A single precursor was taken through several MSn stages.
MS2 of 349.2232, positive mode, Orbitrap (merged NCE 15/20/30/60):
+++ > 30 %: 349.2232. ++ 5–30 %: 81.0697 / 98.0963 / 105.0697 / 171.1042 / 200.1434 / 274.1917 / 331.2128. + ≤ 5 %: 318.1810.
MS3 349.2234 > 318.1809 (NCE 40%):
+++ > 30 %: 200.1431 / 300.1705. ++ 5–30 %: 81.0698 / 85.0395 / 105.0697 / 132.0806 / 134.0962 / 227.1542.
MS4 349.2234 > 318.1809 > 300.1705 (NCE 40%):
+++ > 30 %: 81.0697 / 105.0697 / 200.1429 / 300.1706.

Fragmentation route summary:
C18H29N4O3+ -(CH5N)-> C17H24N3O3+ -(H2O)-> C17H22N3O2+
Question: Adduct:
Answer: [M+H]+
Question: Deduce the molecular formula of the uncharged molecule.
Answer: C18H28N4O3
Question: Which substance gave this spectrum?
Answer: N-{[1-(2-hydroxy-2-phenylethyl)piperidin-4-yl]methyl}-2-[(methylcarbamoyl)amino]acetamide
Question: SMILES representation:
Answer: CNC(=O)NCC(=O)NCC1CCN(CC(O)c2ccccc2)CC1
